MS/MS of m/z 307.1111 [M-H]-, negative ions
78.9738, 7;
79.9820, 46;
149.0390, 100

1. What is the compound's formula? C15H20N2O3S
2. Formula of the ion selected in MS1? C15H19N2O3S-
3. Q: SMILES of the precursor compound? NS(=O)(=O)C1CCN(C(=O)Cc2ccc3c(c2)CCC3)C1
4. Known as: 1-[2-(2,3-dihydro-1H-inden-5-yl)acetyl]pyrrolidine-3-sulfonamide
5. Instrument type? Bruker timsTOF Pro 2
6. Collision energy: 40 eV
7. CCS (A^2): 178.4
